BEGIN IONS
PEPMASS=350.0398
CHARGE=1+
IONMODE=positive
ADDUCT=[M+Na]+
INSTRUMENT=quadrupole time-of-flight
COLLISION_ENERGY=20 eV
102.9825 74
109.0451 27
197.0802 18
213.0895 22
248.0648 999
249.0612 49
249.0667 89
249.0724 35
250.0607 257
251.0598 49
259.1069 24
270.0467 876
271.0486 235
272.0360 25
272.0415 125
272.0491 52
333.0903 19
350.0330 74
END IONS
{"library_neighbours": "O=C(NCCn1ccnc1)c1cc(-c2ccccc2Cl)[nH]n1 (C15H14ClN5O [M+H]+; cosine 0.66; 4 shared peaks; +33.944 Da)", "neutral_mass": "327.0496", "candidate_formulas": "C9H11F2N3O8 (-2.6 ppm), C15H15ClFNO2S (+3.0 ppm), C10H15F2N3O3S2 (-5.2 ppm), C13H9N7O2S (-10.0 ppm); 87 CHNOPSFCl formulas within 10 ppm", "formula": "C15H15ClFNO2S", "groups": "sulfone, aniline nitrogen, benzene ring, aryl fluoride, aryl chloride", "smiles": "CS(=O)(=O)Cc1cc(F)ccc1NCc1ccccc1Cl", "name": "N-[(2-chlorophenyl)methyl]-4-fluoro-2-(methanesulfonylmethyl)aniline"}
